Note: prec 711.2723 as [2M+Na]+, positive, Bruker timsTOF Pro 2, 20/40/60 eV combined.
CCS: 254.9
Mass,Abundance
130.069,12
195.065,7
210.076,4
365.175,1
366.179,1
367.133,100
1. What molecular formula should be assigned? C16H20N6OS
2. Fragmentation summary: 130.069 C6H12NS+
3. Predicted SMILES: Cc1cc(C)n2ncc(-c3noc(C(C)N4CCSCC4)n3)c2n1
4. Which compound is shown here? 4-[1-(3-{5,7-dimethylpyrazolo[1,5-a]pyrimidin-3-yl}-1,2,4-oxadiazol-5-yl)ethyl]thiomorpholine
